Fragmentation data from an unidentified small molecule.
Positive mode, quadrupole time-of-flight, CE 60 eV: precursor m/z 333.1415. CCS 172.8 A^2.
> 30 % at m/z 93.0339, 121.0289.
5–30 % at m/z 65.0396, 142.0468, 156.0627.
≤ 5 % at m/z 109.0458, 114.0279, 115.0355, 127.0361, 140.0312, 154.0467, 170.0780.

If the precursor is [M+H]+, then M = 333.1415 - 1.0073 = 332.1342 Da.
Formula: C18H18F2N2O2, +1.8 ppm, RDBE 10 (one of 62 candidates at 10 ppm).
Major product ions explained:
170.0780 C9H10F2N+, loss of C9H9NO2
156.0627 C8H8F2N+, loss of C10H11NO2
154.0467 C8H6F2N+, loss of C10H13NO2
142.0468 C7H6F2N+, loss of C11H13NO2
121.0289 C7H5O2+, loss of C11H14F2N2
93.0339 C6H5O+, loss of C12H14F2N2O
Interpreted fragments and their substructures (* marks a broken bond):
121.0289 *C(=O)c1ccccc1O
93.0339 *c1ccccc1O
All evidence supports C18H18F2N2O2 with the connectivity O=C(c1ccccc1O)N1CCCN(c2ccc(F)c(F)c2)CC1.
